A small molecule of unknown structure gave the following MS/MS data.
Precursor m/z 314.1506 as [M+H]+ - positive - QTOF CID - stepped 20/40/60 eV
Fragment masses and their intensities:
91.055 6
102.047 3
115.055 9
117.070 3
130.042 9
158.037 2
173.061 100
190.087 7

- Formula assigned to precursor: C17H20N3O3+
- What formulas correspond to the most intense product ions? 190.087 C11H12NO2+; 173.061 C11H9O2+; 130.042 C7H4N3+; 115.055 C9H7+; 91.055 C7H7+
- Fragment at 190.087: C11H12NO2+
- What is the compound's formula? C17H19N3O3
- Detected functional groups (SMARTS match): amide; benzene ring; furan
- Translate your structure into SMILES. CCc1ccc2occ(C(=O)NC(C)(C)c3noc(C)n3)c2c1
